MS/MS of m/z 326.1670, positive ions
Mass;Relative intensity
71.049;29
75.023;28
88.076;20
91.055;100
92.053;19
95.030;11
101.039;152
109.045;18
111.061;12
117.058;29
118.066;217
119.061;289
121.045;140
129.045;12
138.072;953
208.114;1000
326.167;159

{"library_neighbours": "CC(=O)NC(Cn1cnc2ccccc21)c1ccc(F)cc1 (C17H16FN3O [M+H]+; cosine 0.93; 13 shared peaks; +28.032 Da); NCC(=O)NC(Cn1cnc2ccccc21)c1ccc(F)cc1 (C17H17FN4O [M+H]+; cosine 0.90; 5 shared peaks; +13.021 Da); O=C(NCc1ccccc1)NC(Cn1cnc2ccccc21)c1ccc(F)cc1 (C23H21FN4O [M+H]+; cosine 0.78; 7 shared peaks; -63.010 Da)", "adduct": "[M+H]+", "candidate_formulas": "C19H20FN3O (+2.1 ppm), C18H25ClFNO (-3.5 ppm), C22H19N3 (+5.6 ppm), C14H20F5N3 (+6.1 ppm); 30 CHNOPSFCl formulas within 10 ppm", "formula": "C19H20FN3O", "fragments": "208.114 C12H15FNO+; 138.072 C8H9FN+; 121.045 C8H6F+; 118.066 C8H8N+; 101.039 C8H5+", "smiles": "CCCC(=O)NC(Cn1cnc2ccccc21)c1ccc(F)cc1", "name": "N-[2-(1H-1,3-benzodiazol-1-yl)-1-(4-fluorophenyl)ethyl]butanamide", "instrument": "Bruker timsTOF Pro 2", "collision_energy": "stepped 20/40/60 eV", "ccs": "180.1"}
